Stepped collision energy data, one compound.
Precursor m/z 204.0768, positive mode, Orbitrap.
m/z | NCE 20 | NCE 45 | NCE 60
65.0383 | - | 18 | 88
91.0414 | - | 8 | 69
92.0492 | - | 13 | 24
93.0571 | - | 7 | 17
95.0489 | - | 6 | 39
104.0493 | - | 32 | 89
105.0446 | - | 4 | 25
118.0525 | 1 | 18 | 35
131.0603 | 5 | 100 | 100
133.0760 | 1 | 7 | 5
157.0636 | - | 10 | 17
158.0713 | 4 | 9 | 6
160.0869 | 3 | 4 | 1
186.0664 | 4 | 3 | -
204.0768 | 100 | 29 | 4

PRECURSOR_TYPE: [M+H]+. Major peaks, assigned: 157.0636 C9H7N3+. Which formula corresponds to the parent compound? C10H9N3O2. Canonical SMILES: O=C(O)c1cc2nccc(C3CC3)n2n1.
